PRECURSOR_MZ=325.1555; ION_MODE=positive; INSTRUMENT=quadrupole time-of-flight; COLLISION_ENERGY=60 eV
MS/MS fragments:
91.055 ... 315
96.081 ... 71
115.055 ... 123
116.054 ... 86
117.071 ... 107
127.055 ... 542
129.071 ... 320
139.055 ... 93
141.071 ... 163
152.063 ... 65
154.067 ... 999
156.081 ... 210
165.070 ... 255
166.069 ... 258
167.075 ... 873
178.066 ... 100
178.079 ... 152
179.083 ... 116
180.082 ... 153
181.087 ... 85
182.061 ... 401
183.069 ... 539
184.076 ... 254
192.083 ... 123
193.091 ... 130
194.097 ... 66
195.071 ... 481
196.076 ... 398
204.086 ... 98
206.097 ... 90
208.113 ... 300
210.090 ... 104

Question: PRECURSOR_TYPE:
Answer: [M+H]+
Question: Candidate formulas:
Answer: C19H20N2O3 (+2.6 ppm), C17H22F2N2S (+3.2 ppm), C14H26F2N2S2 (-7.2 ppm); 43 CHNOPSFCl formulas within 10 ppm
Question: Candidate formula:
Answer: C19H20N2O3
Question: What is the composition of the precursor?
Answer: C19H21N2O3+
Question: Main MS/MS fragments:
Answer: 184.076 C12H10NO+; 183.069 C12H9NO+; 182.061 C12H8NO+; 167.075 C12H9N+; 154.067 C11H8N+; 129.071 C10H9+; 127.055 C10H7+; 91.055 C7H7+
Question: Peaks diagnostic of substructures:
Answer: 91.055 = benzyl/tropylium
Question: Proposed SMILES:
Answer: O=C(O)c1ccc(C(=O)N2CCCC2CCc2ccccc2)cn1
